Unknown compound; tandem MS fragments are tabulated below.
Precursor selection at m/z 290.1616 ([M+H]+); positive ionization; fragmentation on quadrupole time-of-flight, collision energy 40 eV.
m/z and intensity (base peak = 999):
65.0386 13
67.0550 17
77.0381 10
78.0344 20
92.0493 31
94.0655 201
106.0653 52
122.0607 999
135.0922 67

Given [M+H]+, one obtains M = 290.1616 - 1.0073 = 289.1543 Da.
Formula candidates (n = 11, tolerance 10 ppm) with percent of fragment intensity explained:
C14H19N5O2 +1.6 ppm, 100%
C11H20FN5O3 -2.4 ppm, 100%
C12H24N3O3P -4.2 ppm, 100%
C9H20ClN9 +4.5 ppm, 100%
Fragment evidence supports C14H19N5O2 and C9H20ClN9 equally; accepted formula C14H19N5O2 at +1.6 ppm with RDBE 8.
Fragment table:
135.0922 C8H11N2+, loss of C6H9N3O2
122.0607 C7H8NO+, loss of C7H12N4O
106.0653 C7H8N+, loss of C7H12N4O2
94.0655 C6H8N+, loss of C8H12N4O2
92.0493 C6H6N+, loss of C8H14N4O2
Interpreted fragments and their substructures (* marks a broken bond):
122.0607 *Cc1ccc(OC)nc1
94.0655 *Cc1ccc(*)nc1
92.0493 *Cc1ccc(*)nc1
Assigned: 4-[(6-methoxypyridin-3-yl)methyl]-2-(4-methyl-4H-1,2,4-triazol-3-yl)morpholine / C14H19N5O2 / COc1ccc(CN2CCOC(c3nncn3C)C2)cn1
